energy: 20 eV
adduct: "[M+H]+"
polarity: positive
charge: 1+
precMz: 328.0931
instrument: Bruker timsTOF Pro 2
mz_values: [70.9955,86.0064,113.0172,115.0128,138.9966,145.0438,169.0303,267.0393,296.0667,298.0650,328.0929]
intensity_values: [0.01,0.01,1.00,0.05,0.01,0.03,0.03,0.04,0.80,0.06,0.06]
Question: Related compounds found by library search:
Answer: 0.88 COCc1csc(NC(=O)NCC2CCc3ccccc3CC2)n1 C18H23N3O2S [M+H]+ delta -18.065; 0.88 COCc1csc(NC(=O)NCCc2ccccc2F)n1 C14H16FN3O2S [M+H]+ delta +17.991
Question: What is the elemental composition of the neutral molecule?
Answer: C14H15F2N3O2S
Question: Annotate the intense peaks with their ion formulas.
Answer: 296.0667 C13H12F2N3OS+, 267.0393 C12H9F2N2OS+, 113.0172 C4H5N2S+
Question: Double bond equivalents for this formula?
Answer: 8
Question: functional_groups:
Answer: methoxy, urea, benzene ring, thiazole, aryl fluoride
Question: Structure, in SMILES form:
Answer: COCc1csc(NC(=O)NCCc2cc(F)ccc2F)n1
